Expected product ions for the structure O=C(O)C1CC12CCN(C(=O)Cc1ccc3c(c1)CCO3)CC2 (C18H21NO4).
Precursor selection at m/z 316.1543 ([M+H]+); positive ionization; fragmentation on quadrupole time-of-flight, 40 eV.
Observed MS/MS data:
[81.0705, 3], [105.0703, 3], [109.0652, 8], [110.0969, 5], [133.0656, 100], [138.0919, 18], [156.1026, 4].
